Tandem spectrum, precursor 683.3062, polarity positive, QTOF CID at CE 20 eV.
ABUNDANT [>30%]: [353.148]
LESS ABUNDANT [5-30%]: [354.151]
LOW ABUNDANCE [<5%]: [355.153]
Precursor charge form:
[2M+Na]+
Molecular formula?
C18H22N2O4
